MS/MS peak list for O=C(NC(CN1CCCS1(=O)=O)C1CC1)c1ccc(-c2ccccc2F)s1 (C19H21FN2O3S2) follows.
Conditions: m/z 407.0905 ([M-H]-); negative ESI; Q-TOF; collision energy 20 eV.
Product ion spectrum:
mid-size peaks (5–30 %): m/z 229.0655 [C9H13N2O3S-] / 120.0123 [C3H6NO2S-] / 125.0713 [C6H9N2O-]
big peaks (> 30 %): m/z 407.0912 [C19H20FN2O3S2-] / 177.0179 [C10H6FS-]
CCS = 197.6
